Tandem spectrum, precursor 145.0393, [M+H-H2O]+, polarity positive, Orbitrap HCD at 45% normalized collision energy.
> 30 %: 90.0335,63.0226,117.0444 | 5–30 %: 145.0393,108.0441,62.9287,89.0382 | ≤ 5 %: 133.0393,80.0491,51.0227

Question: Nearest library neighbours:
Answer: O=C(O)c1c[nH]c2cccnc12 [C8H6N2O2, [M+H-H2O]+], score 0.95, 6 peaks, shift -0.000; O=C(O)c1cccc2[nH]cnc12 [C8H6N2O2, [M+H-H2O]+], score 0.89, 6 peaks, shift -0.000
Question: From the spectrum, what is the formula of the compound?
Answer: C8H6N2O2
Question: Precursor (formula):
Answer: C8H5N2O+
Question: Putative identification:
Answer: pyrrolo[1,2-b]pyridazine-7-carboxylic acid
Question: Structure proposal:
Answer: O=C(O)c1ccc2cccnn12
